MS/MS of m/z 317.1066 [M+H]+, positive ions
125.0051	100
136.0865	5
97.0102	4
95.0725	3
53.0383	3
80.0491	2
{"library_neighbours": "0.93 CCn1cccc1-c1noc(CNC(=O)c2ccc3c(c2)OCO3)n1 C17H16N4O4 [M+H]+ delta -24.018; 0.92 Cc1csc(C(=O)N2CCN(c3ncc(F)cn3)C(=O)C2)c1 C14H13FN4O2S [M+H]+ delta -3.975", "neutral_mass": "316.0994", "formula": "C15H16N4O2S", "groups": "amide; thiophene", "smiles": "CCn1cccc1-c1noc(CNC(=O)c2sccc2C)n1", "instrument": "Orbitrap ID-X", "collision_energy": "60% (normalized)"}
